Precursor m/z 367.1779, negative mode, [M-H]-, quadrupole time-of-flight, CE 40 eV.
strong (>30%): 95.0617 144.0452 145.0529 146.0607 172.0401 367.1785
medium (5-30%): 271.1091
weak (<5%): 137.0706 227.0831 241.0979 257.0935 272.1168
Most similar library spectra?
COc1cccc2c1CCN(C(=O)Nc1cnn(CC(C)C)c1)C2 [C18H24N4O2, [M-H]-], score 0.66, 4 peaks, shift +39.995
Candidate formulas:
C20H24N4O3 (+0.9 ppm), C17H33FO3S2 (-0.9 ppm), C13H21FN10O2 (+5.1 ppm); 58 CHNOPSFCl formulas within 10 ppm
Proposed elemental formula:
C20H24N4O3
Precursor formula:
C20H23N4O3-
Compound:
6-(2-{2-[(3,5-dimethyl-1H-pyrazol-1-yl)methyl]morpholin-4-yl}-2-oxoethyl)-2,3-dihydro-1H-indol-2-one
Annotation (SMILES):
Cc1cc(C)n(CC2CN(C(=O)Cc3ccc4c(c3)NC(=O)C4)CCO2)n1
